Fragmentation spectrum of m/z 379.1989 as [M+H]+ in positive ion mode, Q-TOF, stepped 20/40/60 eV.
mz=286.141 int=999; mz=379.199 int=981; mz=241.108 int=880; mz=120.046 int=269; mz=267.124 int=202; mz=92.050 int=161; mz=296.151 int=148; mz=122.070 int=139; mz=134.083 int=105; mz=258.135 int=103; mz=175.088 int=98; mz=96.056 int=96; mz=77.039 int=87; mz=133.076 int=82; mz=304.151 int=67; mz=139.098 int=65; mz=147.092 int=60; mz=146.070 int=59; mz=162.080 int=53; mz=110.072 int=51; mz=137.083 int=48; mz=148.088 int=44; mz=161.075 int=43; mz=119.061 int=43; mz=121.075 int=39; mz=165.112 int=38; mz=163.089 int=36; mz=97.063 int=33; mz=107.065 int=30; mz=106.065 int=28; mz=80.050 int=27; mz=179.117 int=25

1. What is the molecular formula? C19H22N8O
2. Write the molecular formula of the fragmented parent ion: C19H23N8O+
3. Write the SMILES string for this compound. Cc1nc(CN2CCN(c3ccc(C(=O)Nc4ccccc4)nn3)CC2)n[nH]1
